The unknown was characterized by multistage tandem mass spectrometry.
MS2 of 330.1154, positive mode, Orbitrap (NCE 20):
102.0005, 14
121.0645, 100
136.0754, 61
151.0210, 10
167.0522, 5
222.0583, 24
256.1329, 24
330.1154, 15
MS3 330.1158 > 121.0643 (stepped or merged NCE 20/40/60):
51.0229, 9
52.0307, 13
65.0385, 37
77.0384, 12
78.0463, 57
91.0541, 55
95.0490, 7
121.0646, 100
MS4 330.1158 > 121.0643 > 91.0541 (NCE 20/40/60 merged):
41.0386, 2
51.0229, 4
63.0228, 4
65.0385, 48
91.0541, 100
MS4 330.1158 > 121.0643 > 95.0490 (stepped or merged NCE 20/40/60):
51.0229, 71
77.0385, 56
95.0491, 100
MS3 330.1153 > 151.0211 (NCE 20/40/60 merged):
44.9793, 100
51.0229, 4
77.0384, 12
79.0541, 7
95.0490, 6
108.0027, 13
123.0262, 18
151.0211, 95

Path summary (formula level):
C18H20NO3S+ -(C10H11NO2S)-> C8H9O+ -(CH2O)-> C7H7+
C18H20NO3S+ -(C10H11NO2S)-> C8H9O+ -(C2H2)-> C6H7O+
C18H20NO3S+ -(C10H13NO2)-> C8H7OS+
Question: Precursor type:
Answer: [M+H]+
Question: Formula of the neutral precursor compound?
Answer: C18H19NO3S
Question: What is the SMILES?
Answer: COc1ccc(C2SCC(=O)N2Cc2cccc(OC)c2)cc1
